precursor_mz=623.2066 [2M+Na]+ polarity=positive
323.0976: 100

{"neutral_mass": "300.1086", "formula": "C14H15F3N2O2", "instrument": "Bruker timsTOF Pro 2", "collision_energy": "20 eV", "ccs": "264.6"}
